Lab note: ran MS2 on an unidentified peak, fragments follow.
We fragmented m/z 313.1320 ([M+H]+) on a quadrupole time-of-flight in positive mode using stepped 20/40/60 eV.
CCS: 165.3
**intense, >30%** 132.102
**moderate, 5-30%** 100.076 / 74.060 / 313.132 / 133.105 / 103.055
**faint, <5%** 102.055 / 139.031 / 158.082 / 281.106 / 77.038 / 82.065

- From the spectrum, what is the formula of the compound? C15H21ClN2O3
- Name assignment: N-[2-(2-chlorophenyl)ethyl]-2-(methoxymethyl)morpholine-4-carboxamide
- SMILES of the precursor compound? COCC1CN(C(=O)NCCc2ccccc2Cl)CCO1
